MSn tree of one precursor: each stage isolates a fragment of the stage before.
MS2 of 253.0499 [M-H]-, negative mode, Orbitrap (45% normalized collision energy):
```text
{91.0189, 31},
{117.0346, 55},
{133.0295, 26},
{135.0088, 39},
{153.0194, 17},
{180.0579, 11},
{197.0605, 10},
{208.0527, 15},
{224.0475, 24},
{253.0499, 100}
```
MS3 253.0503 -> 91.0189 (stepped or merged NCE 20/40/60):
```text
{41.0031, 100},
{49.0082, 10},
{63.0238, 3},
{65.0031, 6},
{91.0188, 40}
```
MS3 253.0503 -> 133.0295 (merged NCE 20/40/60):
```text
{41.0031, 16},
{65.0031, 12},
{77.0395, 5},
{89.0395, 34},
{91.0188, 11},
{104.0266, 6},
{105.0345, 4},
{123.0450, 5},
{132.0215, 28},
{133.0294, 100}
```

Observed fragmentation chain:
C15H9O4- -(C9H6O3)-> C6H3O-
C15H9O4- -(C7H4O2)-> C8H5O2-
Predicted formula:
C15H10O4
Structure, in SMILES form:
O=C1C(=Cc2ccc(O)cc2)Oc2cc(O)ccc21
What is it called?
Hispidol
